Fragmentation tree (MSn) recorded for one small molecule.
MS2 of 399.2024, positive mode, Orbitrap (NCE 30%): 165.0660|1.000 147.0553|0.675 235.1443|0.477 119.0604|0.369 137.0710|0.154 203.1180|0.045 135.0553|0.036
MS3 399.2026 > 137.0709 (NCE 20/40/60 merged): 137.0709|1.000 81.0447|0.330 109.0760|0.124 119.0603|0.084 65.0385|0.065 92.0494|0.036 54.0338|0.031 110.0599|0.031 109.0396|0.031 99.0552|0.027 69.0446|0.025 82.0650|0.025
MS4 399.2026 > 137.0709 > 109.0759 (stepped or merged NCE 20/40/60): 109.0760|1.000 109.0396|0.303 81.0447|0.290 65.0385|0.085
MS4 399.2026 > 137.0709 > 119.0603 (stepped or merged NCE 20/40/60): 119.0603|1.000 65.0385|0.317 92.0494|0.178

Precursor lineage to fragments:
C21H27N4O4+ -(C14H18N2O3)-> C7H9N2O+ -(CO)-> C6H9N2+
C21H27N4O4+ -(C14H18N2O3)-> C7H9N2O+ -(H2O)-> C7H7N2+
The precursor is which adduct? [M+H]+
Give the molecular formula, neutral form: C21H26N4O4
Resolved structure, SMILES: COC(=O)c1ccc(N2CCN(C(=O)c3cn[nH]c3C3CCCO3)C(C)C2)cc1
